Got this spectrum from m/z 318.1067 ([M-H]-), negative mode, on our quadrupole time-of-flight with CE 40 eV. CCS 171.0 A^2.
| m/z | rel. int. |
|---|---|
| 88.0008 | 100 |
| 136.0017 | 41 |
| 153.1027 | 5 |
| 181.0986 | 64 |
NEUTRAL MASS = 319.1144
FORMULA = C13H16F3N3O3
RDBE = 6
SMILES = O=C(CNC(=O)c1ncoc1C(F)(F)F)NC1CCCCC1
